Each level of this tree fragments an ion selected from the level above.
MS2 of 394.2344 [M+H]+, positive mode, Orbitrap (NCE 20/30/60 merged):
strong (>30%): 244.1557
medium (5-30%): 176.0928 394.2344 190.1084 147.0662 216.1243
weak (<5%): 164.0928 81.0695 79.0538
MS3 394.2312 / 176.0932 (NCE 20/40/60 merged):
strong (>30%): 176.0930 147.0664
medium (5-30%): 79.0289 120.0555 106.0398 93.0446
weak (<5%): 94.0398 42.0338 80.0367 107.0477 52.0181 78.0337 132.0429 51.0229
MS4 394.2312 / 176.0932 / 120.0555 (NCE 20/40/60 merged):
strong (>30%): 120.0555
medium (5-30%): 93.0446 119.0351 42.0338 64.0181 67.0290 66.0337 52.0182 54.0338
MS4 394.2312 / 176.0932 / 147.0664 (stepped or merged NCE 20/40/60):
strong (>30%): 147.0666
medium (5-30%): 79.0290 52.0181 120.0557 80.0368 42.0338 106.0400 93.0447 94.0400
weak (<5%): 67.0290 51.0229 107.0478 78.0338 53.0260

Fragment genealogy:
C21H28N7O+, minus C13H18N2O gives C8H10N5+, minus C2H4N2 gives C6H6N3+
C21H28N7O+, minus C13H18N2O gives C8H10N5+, minus CH3N gives C7H7N4+
1. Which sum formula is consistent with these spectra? C21H27N7O
2. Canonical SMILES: Cc1nc(N2CCC(COc3cc(C4CCC4)ncn3)CC2)c2cnn(C)c2n1
